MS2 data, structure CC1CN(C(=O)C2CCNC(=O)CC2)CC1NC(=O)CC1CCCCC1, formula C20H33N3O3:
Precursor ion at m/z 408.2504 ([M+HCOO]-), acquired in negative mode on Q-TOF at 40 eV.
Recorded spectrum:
138.055, 13%
140.108, 28%
221.132, 3%
223.182, 88%
291.203, 3%
303.208, 16%
362.244, 100%
